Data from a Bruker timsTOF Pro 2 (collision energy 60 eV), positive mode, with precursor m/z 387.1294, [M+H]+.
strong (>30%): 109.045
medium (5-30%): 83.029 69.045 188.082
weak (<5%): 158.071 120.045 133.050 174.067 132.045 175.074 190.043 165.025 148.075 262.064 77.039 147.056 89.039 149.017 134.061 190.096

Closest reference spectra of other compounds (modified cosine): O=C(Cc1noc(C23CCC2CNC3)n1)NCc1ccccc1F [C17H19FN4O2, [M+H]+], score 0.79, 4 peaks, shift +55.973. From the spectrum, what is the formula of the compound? C19H19FN4O2S. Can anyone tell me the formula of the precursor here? C19H20FN4O2S+. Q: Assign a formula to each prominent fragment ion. 174.067 C9H8N3O+, 158.071 C9H8N3+, 109.045 C7H6F+. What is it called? N-[(4-fluorophenyl)methyl]-2-{[4-(2-methoxyphenyl)-5-methyl-4H-1,2,4-triazol-3-yl]sulfanyl}acetamide. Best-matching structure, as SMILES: COc1ccccc1-n1c(C)nnc1SCC(=O)NCc1ccc(F)cc1.
